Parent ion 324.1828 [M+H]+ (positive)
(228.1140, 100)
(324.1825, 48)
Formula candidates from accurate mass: C18H21N5O (+2.8 ppm), C13H27FN3O3P (-5.8 ppm), C16H31Cl2NO (-8.5 ppm), C12H26ClN5O3 (+9.6 ppm); 21 CHNOPSFCl formulas within 10 ppm
Best-fit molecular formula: C18H21N5O
Formula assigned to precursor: C18H22N5O+
Can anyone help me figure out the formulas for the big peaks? 228.1140 C13H14N3O+
Which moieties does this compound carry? amide, nitrile, pyridine, pyrrolidine, pyrazole
Resolved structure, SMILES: C(=O)(c1ccc(C#N)c(C)n1)N1CCCC1Cn1nc(C)cc1C
MS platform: Bruker timsTOF Pro 2
CE: 20 eV
Collision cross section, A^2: 182.7
